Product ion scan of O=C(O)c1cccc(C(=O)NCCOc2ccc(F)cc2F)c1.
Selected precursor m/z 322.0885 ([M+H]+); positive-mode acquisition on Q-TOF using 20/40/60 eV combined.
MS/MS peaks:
322.0892,0.05 [C16H14F2NO4+]; 192.0662,0.17; 149.0246,1.00; 121.0288,0.24 [C7H5O2+]; 93.0340,0.03 [C6H5O+]; 65.0395,0.03
CCS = 174.7
